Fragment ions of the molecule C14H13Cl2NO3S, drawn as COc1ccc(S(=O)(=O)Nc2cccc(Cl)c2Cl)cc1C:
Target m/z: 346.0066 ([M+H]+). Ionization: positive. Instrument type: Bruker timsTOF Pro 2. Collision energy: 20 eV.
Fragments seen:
91.052=4 / 91.056=6 / 121.064=30 (C8H9O+) / 121.068=7 / 137.060=8 / 149.072=6 / 150.071=5 / 185.028=100 (C8H9O3S+) / 187.035=2
CCS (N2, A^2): 165.3
